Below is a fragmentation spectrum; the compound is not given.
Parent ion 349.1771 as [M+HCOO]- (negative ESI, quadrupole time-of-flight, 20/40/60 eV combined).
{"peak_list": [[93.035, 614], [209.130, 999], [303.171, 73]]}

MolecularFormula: C17H24N2O3
Predicted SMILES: CC(NC(=O)CCOc1ccccc1)C(=O)NC1CCCC1
